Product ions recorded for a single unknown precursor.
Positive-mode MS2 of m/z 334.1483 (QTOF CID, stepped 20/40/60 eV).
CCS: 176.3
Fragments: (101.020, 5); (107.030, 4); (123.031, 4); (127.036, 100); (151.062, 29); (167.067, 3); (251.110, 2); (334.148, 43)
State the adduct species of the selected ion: [M+H]+
Mass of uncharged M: 333.1401
Assign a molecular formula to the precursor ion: C16H18F2N5O+
What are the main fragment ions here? 151.062 C6H7N4O+; 127.036 C7H5F2+; 123.031 C4H3N4O+; 107.030 C7H4F+
What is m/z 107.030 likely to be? C7H4F+
Lost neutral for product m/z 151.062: C10H11F2N
What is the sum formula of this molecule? C16H17F2N5O
What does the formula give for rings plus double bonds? 10
Predicted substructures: amide, benzene ring, aryl fluoride
In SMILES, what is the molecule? Fc1ccc(CN(C(=O)c2nc3n(n2)CCCN3)C2CC2)c(F)c1
